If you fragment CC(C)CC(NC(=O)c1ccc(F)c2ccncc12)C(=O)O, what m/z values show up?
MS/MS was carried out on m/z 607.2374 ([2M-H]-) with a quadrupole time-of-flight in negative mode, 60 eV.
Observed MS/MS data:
m/z 259.1251 intensiteit 20 <C15H16FN2O->; m/z 201.0471 intensiteit 6 <C11H6FN2O->; m/z 146.0413 intensiteit 100 <C9H5FN->
